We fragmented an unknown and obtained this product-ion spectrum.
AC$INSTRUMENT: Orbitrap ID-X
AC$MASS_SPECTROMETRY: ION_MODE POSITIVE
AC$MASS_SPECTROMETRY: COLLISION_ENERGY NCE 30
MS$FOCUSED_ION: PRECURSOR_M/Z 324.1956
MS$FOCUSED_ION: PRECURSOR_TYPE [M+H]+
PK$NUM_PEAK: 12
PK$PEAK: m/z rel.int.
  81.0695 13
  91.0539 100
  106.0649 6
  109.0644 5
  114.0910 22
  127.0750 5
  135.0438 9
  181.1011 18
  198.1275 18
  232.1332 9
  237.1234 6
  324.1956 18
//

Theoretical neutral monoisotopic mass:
323.1885
Formula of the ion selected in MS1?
C21H26NO2+
Assign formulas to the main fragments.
198.1275 C14H16N+, 181.1011 C14H13+, 114.0910 C6H12NO+, 91.0539 C7H7+, 81.0695 C6H9+
Fragment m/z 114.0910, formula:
C6H12NO+
Neutral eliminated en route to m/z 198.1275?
C7H10O2
Any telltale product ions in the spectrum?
91.0539 = benzyl/tropylium
Anyone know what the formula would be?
C21H25NO2
How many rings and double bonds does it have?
10
Anyone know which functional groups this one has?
carboxylic acid, tertiary amine, benzene ring
Putative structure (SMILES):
O=C(O)C1CCC(N(Cc2ccccc2)Cc2ccccc2)CC1
